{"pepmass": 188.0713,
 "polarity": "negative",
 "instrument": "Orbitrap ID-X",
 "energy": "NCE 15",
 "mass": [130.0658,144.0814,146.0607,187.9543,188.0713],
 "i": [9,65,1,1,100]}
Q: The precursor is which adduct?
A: [M-H]-
Q: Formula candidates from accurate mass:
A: C11H11NO2 (-2.1 ppm), C6H12ClN5 (+2.4 ppm), C6H11F4NO (+4.8 ppm)
Q: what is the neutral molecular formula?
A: C11H11NO2
Q: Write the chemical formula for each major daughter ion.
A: 144.0814 C10H10N-; 130.0658 C9H8N-
Q: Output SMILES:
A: Cc1cccc2c1ccn2CC(=O)O
